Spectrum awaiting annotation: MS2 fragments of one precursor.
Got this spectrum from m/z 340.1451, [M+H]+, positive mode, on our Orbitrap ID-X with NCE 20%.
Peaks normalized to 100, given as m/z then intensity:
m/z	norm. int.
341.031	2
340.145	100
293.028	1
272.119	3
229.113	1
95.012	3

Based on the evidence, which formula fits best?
C19H18FN3O2
Identify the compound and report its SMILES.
O=C(c1ccoc1)N1CCCC(c2cc(-c3ccc(F)cc3)n[nH]2)C1
Give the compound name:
3-[3-(4-FLUOROPHENYL)-1H-PYRAZOL-5-YL]-1-(FURAN-3-CARBONYL)PIPERIDINE
